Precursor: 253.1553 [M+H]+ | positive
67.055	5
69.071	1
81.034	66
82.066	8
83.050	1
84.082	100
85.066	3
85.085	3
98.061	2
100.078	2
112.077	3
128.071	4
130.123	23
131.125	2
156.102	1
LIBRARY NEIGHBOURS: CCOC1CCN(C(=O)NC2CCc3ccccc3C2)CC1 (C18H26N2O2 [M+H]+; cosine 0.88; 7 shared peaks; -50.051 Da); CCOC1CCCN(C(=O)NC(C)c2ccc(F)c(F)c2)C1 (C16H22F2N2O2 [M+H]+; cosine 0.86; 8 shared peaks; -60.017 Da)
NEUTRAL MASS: 252.1474
FORMULA: C13H20N2O3
NAME: 3-(ethoxymethyl)-N-[(furan-3-yl)methyl]pyrrolidine-1-carboxamide
SMILES: C1(COCC)CCN(C(=O)NCc2ccoc2)C1
INSTRUMENT: Bruker timsTOF Pro 2
COLLISION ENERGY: 40 eV
CCS: 158.7
